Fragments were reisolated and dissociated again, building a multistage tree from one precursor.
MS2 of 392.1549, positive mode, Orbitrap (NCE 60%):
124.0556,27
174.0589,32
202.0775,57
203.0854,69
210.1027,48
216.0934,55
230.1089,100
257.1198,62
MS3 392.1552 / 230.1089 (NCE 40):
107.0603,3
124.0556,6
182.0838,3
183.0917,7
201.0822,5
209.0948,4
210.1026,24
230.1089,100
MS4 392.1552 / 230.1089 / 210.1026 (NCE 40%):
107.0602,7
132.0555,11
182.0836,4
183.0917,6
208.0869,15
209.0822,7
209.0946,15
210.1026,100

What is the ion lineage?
C18H23FN5O2S+, minus C5H10N2O2S gives C13H13FN3+, minus FH gives C13H12N3+
Question: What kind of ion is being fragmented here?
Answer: [M+H]+
Question: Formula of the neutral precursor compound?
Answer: C18H22FN5O2S
Question: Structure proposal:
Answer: C1CCCN1S(=O)(=O)N1CCN(c2ncnc(-c3ccccc3)c2F)CC1
